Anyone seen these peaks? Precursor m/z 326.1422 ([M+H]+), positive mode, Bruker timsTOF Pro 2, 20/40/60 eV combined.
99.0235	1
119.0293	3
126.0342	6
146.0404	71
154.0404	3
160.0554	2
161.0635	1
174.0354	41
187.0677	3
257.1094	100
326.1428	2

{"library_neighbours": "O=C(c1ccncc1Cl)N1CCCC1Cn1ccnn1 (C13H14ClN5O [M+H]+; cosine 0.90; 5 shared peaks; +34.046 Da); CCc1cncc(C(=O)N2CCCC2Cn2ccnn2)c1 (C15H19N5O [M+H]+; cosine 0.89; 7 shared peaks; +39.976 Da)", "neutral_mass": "325.1339", "formula": "C17H16FN5O", "precursor_ion": "C17H17FN5O+", "smiles": "O=C(c1cnc2ccc(F)cc2c1)N1CCCC1Cn1ccnn1"}
